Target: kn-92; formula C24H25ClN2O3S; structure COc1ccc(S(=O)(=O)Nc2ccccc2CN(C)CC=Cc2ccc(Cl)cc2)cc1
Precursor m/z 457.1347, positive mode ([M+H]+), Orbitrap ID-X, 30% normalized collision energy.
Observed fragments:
(151.031,1.00) "C9H8Cl+"|(212.107,0.12)|(115.054,0.03) "C9H7+"
